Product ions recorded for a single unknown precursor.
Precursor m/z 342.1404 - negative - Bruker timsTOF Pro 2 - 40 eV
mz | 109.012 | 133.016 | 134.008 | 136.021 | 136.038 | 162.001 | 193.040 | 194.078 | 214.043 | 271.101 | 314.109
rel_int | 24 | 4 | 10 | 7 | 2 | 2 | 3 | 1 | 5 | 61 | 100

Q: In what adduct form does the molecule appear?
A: [M-H]-
Q: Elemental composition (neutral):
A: C17H21N5OS
Q: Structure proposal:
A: CN(Cc1nnc2n1CCC2)C(=O)NC1CCSc2ccccc21
